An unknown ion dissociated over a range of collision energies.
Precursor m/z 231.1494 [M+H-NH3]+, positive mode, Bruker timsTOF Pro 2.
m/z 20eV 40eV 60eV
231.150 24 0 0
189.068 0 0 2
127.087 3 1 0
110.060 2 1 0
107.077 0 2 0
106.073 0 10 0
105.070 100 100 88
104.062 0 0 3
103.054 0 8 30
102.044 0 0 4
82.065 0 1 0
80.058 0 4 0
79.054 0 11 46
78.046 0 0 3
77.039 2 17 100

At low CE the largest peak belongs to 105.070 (C8H9+); by high CE, 77.039 (C6H5+) is largest.
{"fragments": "105.070 C8H9+; 103.054 C8H7+; 79.054 C6H7+; 77.039 C6H5+", "formula": "C14H21N3O", "smiles": "C1CC(NCc2ccccc2C)CCN1C(N)=O"}
